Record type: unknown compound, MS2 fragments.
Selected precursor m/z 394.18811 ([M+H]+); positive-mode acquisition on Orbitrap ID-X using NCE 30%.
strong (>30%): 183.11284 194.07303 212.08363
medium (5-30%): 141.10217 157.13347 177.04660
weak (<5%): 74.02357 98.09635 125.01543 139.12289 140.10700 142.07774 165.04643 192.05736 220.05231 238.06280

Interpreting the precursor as [M+H]+ gives M = 394.18811 - 1.0073, i.e. 393.1808 Da.
The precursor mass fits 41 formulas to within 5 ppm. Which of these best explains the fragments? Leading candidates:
C12H25FN9O3P +1.6 ppm, 100%
C19H28N3O4P -2.3 ppm, 100%
C20H28ClN3O3 -2.8 ppm, 100%
Coverage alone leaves C20H28ClN3O3 and C19H28N3O4P tied. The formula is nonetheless C20H28ClN3O3 (-2.8 ppm, RDBE 8).
Annotated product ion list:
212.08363 C11H15ClNO+, loss of C9H14N2O2
194.07303 C11H13ClN+, loss of C9H16N2O3
183.11284 C9H15N2O2+, loss of C11H14ClNO
177.04660 C11H10Cl+, loss of C9H19N3O3
157.13347 C8H17N2O+, loss of C12H12ClNO2
141.10217 C7H13N2O+, loss of C13H16ClNO2
Identification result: N-[(1-acetylpiperidin-4-yl)methyl]-3-[(3-chlorophenyl)methyl]-3-hydroxypyrrolidine-1-carboxamide (C20H28ClN3O3) with SMILES CC(=O)N1CCC(CNC(=O)N2CCC(O)(Cc3cccc(Cl)c3)C2)CC1.
